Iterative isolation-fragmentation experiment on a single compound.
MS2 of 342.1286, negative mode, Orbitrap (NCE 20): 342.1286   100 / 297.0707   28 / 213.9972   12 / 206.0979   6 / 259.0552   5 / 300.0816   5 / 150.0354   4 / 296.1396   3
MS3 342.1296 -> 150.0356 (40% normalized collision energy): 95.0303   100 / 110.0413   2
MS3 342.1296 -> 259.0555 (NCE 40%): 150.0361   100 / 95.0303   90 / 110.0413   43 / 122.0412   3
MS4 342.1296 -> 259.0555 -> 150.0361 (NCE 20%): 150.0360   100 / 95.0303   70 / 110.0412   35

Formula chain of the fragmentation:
C15H21FN3O3S- -(C7H16N2O2S)-> C8H5FNO-
C15H21FN3O3S- -(C5H9N)-> C10H12FN2O3S- -(C2H7NO2S)-> C8H5FNO-
Adduct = [M-H]-
Formula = C15H22FN3O3S
Smiles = CN(C)C(=O)CNc1ccc(F)cc1S(=O)(=O)NC1CC(C)C1
